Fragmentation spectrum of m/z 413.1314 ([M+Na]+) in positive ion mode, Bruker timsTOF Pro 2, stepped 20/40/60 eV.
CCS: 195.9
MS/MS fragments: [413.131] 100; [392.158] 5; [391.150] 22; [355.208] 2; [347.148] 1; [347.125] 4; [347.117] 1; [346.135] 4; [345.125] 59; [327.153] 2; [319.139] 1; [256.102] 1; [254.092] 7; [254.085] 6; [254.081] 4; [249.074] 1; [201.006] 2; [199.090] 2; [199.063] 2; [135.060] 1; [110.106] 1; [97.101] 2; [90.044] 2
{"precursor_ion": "C17H24F2N2NaO4S+", "formula": "C17H24F2N2O4S", "smiles": "CCN(CC)S(=O)(=O)c1ccc(C)c(C(=O)N2CCC(OC(F)F)C2)c1"}
